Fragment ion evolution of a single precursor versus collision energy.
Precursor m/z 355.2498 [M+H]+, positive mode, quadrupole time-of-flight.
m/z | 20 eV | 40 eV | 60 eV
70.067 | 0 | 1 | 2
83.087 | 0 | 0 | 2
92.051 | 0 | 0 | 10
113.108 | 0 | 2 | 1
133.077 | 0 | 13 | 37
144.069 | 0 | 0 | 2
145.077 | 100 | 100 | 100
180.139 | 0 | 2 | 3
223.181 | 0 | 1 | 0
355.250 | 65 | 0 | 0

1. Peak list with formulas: 145.077 C9H9N2+, 133.077 C8H9N2+, 92.051 C6H6N+
2. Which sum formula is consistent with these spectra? C21H30N4O
3. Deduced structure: Cc1ccn2c(CN3CCC(NC(=O)CC4CCCC4)CC3)cnc2c1
